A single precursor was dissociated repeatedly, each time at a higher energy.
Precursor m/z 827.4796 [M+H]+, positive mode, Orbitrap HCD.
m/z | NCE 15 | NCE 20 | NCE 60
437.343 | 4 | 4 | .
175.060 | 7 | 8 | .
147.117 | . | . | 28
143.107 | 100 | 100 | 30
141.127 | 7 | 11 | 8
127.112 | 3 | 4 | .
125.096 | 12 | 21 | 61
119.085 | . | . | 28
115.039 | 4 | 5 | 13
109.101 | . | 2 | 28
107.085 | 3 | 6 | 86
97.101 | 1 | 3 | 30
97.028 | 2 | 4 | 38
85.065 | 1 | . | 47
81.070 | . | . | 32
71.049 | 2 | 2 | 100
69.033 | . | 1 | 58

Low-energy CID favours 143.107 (C8H15O2+), whereas high-energy CID favours 71.049 (C4H7O+).
{"fragments": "147.117 C11H15+, 143.107 C8H15O2+, 141.127 C9H17O+, 125.096 C8H13O+, 119.085 C9H11+, 115.039 C5H7O3+, 109.101 C8H13+, 107.085 C8H11+", "formula": "C43H70O15", "smiles": "CC(=O)OC1C(O)COC(OC2CCC34CC35CCC3(C)C(C6(C)CCC(C(C)(C)O)O6)C(O)CC3(C)C5CC(OC3OC(CO)C(O)C(O)C3O)C4C2(C)C)C1O", "name": "Isoastragaloside II", "main_genus": "Astragalus"}
